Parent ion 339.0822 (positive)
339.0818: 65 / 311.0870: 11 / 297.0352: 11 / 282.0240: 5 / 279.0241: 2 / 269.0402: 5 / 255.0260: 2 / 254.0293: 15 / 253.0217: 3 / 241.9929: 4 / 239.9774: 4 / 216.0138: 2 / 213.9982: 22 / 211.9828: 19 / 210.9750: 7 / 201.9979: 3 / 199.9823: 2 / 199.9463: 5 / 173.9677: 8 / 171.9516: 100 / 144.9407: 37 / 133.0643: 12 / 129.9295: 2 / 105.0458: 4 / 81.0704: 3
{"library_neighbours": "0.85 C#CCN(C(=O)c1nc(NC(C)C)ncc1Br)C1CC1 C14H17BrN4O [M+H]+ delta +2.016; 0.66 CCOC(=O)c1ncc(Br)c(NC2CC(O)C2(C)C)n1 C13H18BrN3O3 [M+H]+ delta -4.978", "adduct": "[M+H]+", "formula": "C14H19BrN4O", "groups": "amide; pyrimidine; aryl bromide", "smiles": "C=CCN(C(=O)c1nc(NC(C)C)ncc1Br)C1CC1", "instrument": "Bruker timsTOF Pro 2", "collision_energy": "20/40/60 eV combined", "ccs": "170.7"}
